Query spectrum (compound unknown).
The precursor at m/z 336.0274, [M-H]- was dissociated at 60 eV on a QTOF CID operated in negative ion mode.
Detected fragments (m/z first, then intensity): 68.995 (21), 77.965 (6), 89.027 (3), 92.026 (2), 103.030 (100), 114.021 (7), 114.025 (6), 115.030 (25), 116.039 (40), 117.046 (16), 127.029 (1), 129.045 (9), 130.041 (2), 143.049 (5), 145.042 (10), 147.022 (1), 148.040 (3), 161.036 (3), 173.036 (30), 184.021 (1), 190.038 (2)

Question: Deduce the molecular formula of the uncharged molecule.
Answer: C11H10F3N3O4S
Question: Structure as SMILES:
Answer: COC(=O)c1ccc2c(S(=O)(=O)NCC(F)(F)F)ncn2c1
